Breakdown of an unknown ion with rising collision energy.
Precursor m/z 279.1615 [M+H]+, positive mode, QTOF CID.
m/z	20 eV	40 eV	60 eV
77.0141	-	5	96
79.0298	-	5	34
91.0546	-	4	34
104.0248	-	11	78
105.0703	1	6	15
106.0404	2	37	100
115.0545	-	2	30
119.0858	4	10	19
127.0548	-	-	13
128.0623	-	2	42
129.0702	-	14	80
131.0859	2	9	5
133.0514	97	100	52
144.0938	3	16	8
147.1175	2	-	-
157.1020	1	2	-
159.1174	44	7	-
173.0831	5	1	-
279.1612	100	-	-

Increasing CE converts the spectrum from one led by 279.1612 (C17H19N4+) to one led by 106.0404 (C5H4N3+).
FRAGMENTS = 159.1174 C12H15+, 144.0938 C11H12+, 133.0514 C6H5N4+, 129.0702 C10H9+, 128.0623 C10H8+, 127.0548 C10H7+, 119.0858 C9H11+, 115.0545 C9H7+
FORMULA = C17H18N4
SMILES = Cc1cc(C)cc(C2CCN(c3cnc(C#N)cn3)C2)c1
